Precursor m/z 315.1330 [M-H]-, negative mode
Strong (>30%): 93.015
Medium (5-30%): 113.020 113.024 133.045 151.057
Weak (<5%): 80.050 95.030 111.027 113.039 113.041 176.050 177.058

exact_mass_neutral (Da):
316.1399
Identify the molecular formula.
C15H19F3N2O2
Suggested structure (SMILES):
CCC(NC(=O)N1CC(F)CC1CO)c1ccc(F)cc1F
MS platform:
Bruker timsTOF Pro 2
Collision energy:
60 eV
CCS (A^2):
170.7
